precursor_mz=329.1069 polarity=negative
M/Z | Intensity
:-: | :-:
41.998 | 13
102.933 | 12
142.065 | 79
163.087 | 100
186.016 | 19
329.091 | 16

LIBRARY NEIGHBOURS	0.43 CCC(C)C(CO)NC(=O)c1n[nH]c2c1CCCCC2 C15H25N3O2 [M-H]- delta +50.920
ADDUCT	[M-H]-
CANDIDATE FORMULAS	C11H19ClN8S (0.0 ppm), C18H19ClN2O2 (+2.0 ppm), C16H18N4O2S (-2.6 ppm), C16H15F5N2 (-4.1 ppm), C14H17F3N4S (+4.8 ppm); 33 CHNOPSFCl formulas within 5 ppm
FORMULA	C18H19ClN2O2
SMILES	CCC(=O)Nc1ccc(NC(=O)CCc2ccccc2Cl)cc1
INSTRUMENT	Orbitrap ID-X
COLLISION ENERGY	NCE 45%
